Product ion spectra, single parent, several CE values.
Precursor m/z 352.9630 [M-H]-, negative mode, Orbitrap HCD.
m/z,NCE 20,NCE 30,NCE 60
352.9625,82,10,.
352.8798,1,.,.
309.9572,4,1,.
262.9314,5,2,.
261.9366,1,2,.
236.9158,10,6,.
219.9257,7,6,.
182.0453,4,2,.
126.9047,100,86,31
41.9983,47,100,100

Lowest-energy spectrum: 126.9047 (I-) on top. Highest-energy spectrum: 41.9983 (CNO-) on top.
Deduce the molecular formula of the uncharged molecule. C9H11IN2O5. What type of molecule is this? Pyrimidine nucleosides / Pyrimidine 2-deoxyribonucleosides. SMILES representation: O=c1[nH]c(=O)n(C2CC(O)C(CO)O2)cc1I. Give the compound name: idoxuridine.
